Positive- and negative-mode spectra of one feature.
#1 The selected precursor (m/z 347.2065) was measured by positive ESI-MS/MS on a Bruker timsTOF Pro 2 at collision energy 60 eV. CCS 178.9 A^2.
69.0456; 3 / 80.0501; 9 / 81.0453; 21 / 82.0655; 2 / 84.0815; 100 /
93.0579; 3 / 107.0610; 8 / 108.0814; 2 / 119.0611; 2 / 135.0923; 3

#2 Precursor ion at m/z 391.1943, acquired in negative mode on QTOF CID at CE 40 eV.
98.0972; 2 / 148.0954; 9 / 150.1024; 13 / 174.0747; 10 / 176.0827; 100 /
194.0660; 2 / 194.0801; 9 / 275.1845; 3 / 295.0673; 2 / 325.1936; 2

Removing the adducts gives 346.1992 from 347.2065 as [M+H]+, 346.1961 from 391.1943 as [M+HCOO]-.
- What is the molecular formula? C16H25F3N4O
- What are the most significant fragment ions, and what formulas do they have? from the [M+HCOO]- precursor, 194.0801 C8H11F3NO-, 176.0827 C9H10N3O-, 150.1024 C8H12N3-, 148.0954 C7H12F2N-
- Proposed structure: CC(C)(C)CC(NC(=O)N1CCCCC1c1cn[nH]c1)C(F)(F)F
